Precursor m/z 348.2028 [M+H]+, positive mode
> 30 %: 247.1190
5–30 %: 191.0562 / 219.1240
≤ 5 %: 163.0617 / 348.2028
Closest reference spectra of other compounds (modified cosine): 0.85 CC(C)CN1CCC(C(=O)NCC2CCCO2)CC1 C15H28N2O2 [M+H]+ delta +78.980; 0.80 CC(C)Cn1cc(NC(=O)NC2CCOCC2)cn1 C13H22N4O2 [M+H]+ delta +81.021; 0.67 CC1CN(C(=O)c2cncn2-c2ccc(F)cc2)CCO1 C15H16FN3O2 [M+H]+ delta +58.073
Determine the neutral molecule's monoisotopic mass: 347.1957
Which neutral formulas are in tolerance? C17H25N5O3 (-0.6 ppm), C12H25F4N5O2 (+3.1 ppm), C17H28ClF2N3 (+4.4 ppm); 13 CHNOPSFCl formulas within 5 ppm
State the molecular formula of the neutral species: C17H25N5O3
Enter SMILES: Cc1nn(CC(=O)NCC2CCCO2)c(=O)c2c1cnn2C(C)(C)C
Which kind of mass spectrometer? Orbitrap ID-X
CE: NCE 20%
